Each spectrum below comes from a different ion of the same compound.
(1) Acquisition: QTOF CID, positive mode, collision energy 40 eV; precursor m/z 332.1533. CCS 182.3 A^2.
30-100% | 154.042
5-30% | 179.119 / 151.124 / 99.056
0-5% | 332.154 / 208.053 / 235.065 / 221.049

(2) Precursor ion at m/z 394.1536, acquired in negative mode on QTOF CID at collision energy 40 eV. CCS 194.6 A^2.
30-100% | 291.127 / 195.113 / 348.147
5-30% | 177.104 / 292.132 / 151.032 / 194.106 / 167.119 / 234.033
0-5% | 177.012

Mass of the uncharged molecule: 349.1566 from 332.1533 as [M+H-H2O]+; 349.1554 from 394.1536 as [M+HCOO]-.
{"formula": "C18H24ClN3O2", "fragments": "from the [M+H-H2O]+ precursor, 179.119 C10H15N2O+, 154.042 C8H9ClN+, 151.124 C9H15N2+, 99.056 C4H7N2O+", "smiles": "CN1C(=O)CC(C(=O)NC2CCCC2CN)C1c1cccc(Cl)c1"}
